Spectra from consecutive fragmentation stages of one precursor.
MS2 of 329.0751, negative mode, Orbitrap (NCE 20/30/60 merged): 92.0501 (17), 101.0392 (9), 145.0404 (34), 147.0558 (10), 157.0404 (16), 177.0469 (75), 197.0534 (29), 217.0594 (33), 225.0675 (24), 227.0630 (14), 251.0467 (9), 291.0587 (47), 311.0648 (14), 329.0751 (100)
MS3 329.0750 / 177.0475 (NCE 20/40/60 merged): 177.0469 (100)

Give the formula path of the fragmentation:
C14H12F3N2O4-, minus C5H6F2O3 gives C9H6FN2O-
ADDUCT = [M-H]-
FORMULA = C14H13F3N2O4
SMILES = O=C(NCC(F)(F)F)c1ccccc1NC(=O)C1CC1C(=O)O
